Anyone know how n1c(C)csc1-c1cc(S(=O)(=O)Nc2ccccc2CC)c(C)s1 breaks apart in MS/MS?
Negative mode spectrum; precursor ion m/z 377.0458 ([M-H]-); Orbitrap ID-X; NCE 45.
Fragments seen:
strong (>30%): 193.001 [C9H7NS2-]
medium (5-30%): 120.081 [C8H10N-] 191.994 [C9H6NS2-] 194.009 [C9H8NS2-] 377.044 [C17H17N2O2S3-]
weak (<5%): 63.962 [O2S-] 153.978 179.994 [C8H6NS2-] 256.963 [C9H7NO2S3-] 257.972 [C9H8NO2S3-]
